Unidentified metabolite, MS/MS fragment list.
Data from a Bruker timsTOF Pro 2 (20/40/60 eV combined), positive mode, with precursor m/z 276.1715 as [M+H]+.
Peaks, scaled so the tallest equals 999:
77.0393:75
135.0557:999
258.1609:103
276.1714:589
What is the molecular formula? C15H21N3O2. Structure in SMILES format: O=C(c1cc2n(n1)CCC2)N1CC2CCC(O)CC2C1. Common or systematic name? 2-{4H,5H,6H-pyrrolo[1,2-b]pyrazole-2-carbonyl}-octahydro-1H-isoindol-5-ol.
